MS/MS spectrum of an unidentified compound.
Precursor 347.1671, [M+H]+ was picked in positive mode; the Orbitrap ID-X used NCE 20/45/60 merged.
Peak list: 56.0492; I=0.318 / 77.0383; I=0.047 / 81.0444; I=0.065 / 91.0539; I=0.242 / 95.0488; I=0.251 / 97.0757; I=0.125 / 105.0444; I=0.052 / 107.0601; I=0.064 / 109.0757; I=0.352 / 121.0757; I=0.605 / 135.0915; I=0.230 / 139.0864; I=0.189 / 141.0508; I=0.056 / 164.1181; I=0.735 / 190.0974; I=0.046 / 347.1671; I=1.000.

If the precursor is [M+H]+, then M = 347.1671 - 1.0073 = 346.1598 Da.
Taking C18H20F2N4O from the 28 candidates at 5 ppm (-2.0 ppm error, RDBE 10).
MS2 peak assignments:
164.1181 C9H14N3+, loss of C9H7F2NO
121.0757 C7H9N2+, loss of C11H12F2N2O
109.0757 C6H9N2+, loss of C12H12F2N2O
91.0539 C7H7+, loss of C11H14F2N4O; benzyl/tropylium
56.0492 C3H6N+, loss of C15H15F2N3O
Observed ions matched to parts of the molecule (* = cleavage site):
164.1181 *N1CCn2nc(C3CC3)cc2C1
109.0757 *c1cc(C2CC2)nn1*
91.0539 *C(*)c1ccccc1
Output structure c1c(C2CC2)nn2c1CN(C(=O)NC(c1ccccc1)C(F)F)CC2, formula C18H20F2N4O.
